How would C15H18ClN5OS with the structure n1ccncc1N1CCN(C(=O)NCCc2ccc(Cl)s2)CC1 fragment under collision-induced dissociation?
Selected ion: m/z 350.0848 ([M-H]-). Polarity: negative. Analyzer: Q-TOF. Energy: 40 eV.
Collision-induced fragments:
94.041[82.6] <C4H4N3->
94.997[2.2] <C5H3S->
107.048[3.1]
108.056[5.6] <C5H6N3->
134.072[6.6] <C7H8N3->
150.002[12.8] <C7H4NOS->
163.099[100.0] <C8H11N4->
314.109[2.3] <C15H16N5OS->
Ion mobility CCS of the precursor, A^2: 185.8
